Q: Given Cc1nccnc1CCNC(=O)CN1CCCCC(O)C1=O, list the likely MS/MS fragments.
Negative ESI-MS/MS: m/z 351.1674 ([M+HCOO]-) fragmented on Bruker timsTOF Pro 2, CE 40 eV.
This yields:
# DOMINANT (> 30 %)
107.0616 167.0832
# INTERMEDIATE (5–30 %)
83.0250 139.0872 155.0835 157.0965
# MINOR (≤ 5 %)
185.0934
